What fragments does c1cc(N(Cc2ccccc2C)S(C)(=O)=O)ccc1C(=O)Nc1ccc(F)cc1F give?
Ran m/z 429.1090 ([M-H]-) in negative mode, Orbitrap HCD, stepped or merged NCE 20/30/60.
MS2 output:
{"mz_values": [331.1233, 227.0611, 78.9853, 429.1069, 225.0455, 226.0532, 330.1154, 304.0303],
 "intensity_values": [100, 71, 24, 20, 17, 11, 10, 9]}
